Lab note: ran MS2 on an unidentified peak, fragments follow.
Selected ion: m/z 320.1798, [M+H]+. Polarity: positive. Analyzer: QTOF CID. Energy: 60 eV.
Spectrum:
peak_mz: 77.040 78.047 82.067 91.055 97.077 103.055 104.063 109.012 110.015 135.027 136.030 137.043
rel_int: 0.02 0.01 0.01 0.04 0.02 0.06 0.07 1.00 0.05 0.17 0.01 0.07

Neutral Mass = 319.1718
Precursor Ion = C17H26N3OS+
Fragments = 137.043 C8H9S+; 135.027 C8H7S+; 109.012 C6H5S+
Formula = C17H25N3OS
Groups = amide, tertiary amine, thioether, benzene ring, piperazine
Smiles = O=C(CN1CCN(CCSc2ccccc2)CC1)NC1CC1
